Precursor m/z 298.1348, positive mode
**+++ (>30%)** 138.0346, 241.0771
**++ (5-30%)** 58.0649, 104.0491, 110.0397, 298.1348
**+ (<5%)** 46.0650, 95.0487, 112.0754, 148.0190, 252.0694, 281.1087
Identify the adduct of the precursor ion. [M+H]+. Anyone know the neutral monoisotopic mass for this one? 297.1277. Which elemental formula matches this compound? C17H16FN3O. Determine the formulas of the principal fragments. 241.0771 C14H10FN2O+, 58.0649 C3H8N+. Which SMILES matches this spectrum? c1(=O)c2c(F)cccc2nc(C(N)CC)n1-c1ccccc1. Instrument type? Orbitrap ID-X. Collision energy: merged NCE 20/30/60.
